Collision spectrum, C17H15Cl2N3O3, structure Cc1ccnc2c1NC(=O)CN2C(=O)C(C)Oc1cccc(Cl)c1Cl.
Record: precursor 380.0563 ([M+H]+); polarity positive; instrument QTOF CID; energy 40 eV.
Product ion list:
218.093   0.14 C11H12N3O2+, 190.098   0.21 C10H12N3O+, 188.987   0.03 C8H7Cl2O+, 162.067   1.00 C8H8N3O+, 136.088   0.03 C7H10N3+, 134.072   0.12 C7H8N3+
